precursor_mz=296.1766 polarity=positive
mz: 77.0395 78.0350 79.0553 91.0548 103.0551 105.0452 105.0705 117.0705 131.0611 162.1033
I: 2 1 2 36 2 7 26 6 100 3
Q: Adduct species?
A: [M+H]+
Q: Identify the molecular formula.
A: C18H21N3O
Q: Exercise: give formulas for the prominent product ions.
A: 162.1033 C9H12N3+, 131.0611 C8H7N2+, 117.0705 C9H9+, 105.0705 C8H9+, 91.0548 C7H7+
Q: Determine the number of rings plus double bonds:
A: 10
Q: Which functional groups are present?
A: alcohol, tertiary amine, benzene ring, pyridine, imidazole
Q: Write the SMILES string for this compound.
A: CN(Cc1cn2ccccc2n1)C(CCO)c1ccccc1
Q: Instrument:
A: Bruker timsTOF Pro 2
Q: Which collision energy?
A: 40 eV
Q: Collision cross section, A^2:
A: 169.8
